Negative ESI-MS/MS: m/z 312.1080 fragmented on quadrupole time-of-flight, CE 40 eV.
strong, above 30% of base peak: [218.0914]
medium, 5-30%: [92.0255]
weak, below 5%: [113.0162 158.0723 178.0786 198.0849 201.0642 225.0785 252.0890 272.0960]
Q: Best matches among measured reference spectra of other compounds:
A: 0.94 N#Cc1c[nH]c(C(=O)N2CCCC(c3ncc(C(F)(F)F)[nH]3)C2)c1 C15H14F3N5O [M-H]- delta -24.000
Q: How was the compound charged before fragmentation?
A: [M-H]-
Q: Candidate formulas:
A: C13H14F3N5O (+0.7 ppm), C18H19NO2S (+5.2 ppm), C7H16F5N5O3 (-6.6 ppm); 37 CHNOPSFCl formulas within 10 ppm
Q: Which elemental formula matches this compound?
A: C13H14F3N5O
Q: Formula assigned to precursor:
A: C13H13F3N5O-
Q: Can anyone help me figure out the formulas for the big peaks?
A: 252.0890 C13H10N5O-; 218.0914 C9H11F3N3-; 178.0786 C9H9FN3-; 158.0723 C9H8N3-; 92.0255 C4H2N3-
Q: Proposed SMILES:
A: O=C(c1cc[nH]n1)N1CCCC(c2ncc(C(F)(F)F)[nH]2)C1
